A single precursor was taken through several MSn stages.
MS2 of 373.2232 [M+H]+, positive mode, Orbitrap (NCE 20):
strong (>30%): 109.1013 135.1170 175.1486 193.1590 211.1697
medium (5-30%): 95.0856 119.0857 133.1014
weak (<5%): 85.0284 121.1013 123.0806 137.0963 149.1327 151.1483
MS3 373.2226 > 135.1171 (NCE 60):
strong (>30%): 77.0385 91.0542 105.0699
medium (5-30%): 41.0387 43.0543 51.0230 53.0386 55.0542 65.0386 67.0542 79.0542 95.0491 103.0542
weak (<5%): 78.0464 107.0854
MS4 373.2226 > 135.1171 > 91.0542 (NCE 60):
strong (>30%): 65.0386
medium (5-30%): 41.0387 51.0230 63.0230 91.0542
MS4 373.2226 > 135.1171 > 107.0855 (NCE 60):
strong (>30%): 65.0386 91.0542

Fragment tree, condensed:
C19H33O7+ -(C9H18O7)-> C10H15+ -(C3H8)-> C7H7+
C19H33O7+ -(C9H18O7)-> C10H15+ -(C2H4)-> C8H11+
{"formula": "C19H32O7", "class": "Fatty Acyls / Fatty acyl glycosides", "np_class": "Terpenoids; Apocarotenoids; Apocarotenoids(ε-)", "smiles": "C(CC1C(C)=CC(=O)CC1(C)C)C(C)OC1OC(CO)C(O)C(O)C1O", "name": "3,5,5-Trimethyl-4-[3-(beta-D-glucopyranosyloxy)butyl]-2-cyclohexene-1-one"}
